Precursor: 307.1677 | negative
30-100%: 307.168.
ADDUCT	[M-H]-
NEUTRAL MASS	308.1749
FORMULA	C17H20N6
SMILES	Cc1nccc(N2CCN(Cc3nc4ccccc4[nH]3)CC2)n1
INSTRUMENT	Orbitrap ID-X
COLLISION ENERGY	NCE 20%
